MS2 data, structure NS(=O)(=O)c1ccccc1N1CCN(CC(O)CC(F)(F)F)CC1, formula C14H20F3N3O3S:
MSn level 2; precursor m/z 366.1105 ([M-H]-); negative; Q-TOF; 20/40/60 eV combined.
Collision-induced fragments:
92.0516 4
118.0662 3 C8H8N-
156.0121 9 C6H6NO2S-
171.0236 12 C6H7N2O2S-
197.0392 2 C8H9N2O2S-
241.0643 2 C10H13N2O3S-
254.0974 5 C11H16N3O2S-
282.0931 90 C12H16N3O3S-
346.1040 6 C14H18F2N3O3S-
366.1118 100 C14H19F3N3O3S-
Ion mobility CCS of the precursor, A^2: 179.7
